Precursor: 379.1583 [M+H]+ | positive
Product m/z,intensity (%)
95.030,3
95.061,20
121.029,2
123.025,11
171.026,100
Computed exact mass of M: 378.1503
Write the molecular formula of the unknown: C18H20F2N4O3
Tentative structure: Cn1nccc1CNC(=O)C1CCCN1C(=O)c1ccccc1OC(F)F
Which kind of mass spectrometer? Bruker timsTOF Pro 2
Energy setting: 40 eV
CCS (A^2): 179.3
